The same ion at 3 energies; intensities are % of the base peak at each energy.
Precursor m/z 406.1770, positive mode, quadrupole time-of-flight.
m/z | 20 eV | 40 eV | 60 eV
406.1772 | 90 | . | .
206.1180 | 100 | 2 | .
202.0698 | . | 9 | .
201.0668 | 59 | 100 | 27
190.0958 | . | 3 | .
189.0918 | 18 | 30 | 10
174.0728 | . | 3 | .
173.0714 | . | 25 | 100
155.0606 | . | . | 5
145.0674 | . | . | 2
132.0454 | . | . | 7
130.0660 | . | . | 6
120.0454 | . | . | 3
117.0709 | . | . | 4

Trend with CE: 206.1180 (C12H16NO2+) dominant early, 173.0714 (C10H9N2O+) dominant late.
Q: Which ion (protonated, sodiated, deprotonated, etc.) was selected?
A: [M+H]+
Q: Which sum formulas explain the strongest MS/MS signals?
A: 206.1180 C12H16NO2+; 201.0668 C11H9N2O2+; 189.0918 C12H13O2+; 173.0714 C10H9N2O+
Q: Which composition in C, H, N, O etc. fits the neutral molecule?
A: C23H23N3O4
Q: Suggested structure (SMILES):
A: O=C(CCc1nc2ccccc2c(=O)[nH]1)N1CCCC1c1ccc2c(c1)OCCO2
